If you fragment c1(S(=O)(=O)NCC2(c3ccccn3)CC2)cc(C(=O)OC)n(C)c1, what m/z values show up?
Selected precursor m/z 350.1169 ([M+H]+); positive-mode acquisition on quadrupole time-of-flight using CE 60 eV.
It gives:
# Ion m/z|Height|assignment
117.058|1.00|C8H7N+
132.081|0.12|C9H10N+
90.047|0.06|C7H6+
130.066|0.05|C9H8N+
154.050|0.04|
89.039|0.03|C7H5+
131.072|0.03|
Collision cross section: 183.0
